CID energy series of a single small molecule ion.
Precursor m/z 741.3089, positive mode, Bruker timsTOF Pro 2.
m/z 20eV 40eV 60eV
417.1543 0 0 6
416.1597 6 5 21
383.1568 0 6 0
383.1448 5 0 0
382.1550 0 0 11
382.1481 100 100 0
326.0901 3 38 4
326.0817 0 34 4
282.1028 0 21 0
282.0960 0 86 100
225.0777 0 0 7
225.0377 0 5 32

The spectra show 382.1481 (C17H21N5NaO4+) as the strongest signal at low energy, with 282.0960 (C12H13N5NaO2+) taking its place at high energy.
Ion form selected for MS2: [2M+Na]+. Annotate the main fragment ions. 382.1481 C17H21N5NaO4+, 282.0960 C12H13N5NaO2+. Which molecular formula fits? C17H21N5O4. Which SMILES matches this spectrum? [nH]1c(=O)[nH]c2cccc(-c3nc(C(C)(C)NC(=O)OC(C)(C)C)no3)c12. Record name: tert-butyl N-{2-[5-(2-oxo-2,3-dihydro-1H-1,3-benzodiazol-4-yl)-1,2,4-oxadiazol-3-yl]propan-2-yl}carbamate.
